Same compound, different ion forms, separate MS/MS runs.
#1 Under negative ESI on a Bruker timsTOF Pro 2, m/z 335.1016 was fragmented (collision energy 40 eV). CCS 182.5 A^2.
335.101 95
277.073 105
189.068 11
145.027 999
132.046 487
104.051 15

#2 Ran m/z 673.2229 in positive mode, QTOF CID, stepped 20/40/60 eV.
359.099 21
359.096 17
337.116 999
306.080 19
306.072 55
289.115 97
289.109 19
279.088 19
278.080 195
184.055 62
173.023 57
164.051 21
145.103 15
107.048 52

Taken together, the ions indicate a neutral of 336.1089 from 335.1016 as [M-H]-; 336.1078 from 673.2229 as [2M+H]+.
Identify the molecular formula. C17H15F3N2O2
Major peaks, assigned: from the [2M+H]+ precursor, 337.116 C17H16F3N2O2+, 289.115 C16H15F2N2O+, 107.048 C7H7O+
Molecular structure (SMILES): c1cc(NC(=O)c2ccc(C(F)(F)F)cc2)ccc1CC(=O)NC
